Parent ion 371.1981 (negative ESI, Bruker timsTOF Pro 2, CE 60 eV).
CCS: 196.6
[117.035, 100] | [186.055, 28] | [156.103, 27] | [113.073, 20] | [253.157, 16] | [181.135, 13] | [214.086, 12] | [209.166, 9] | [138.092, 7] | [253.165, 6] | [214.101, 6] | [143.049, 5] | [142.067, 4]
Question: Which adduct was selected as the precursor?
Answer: [M-H]-
Question: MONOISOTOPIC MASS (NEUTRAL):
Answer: 372.2049
Question: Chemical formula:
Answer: C21H28N2O4
Question: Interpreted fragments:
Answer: 253.157 C13H21N2O3-; 186.055 C11H8NO2-; 156.103 C8H14NO2-; 117.035 C8H5O-; 113.073 C5H9N2O-
Question: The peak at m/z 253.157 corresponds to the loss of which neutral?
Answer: C8H6O
Question: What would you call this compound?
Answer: 3-{1-[1-(2-phenylacetyl)pyrrolidine-2-carbonyl]piperidin-3-yl}propanoic acid
Question: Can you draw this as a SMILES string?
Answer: O=C(O)CCC1CCCN(C(=O)C2CCCN2C(=O)Cc2ccccc2)C1
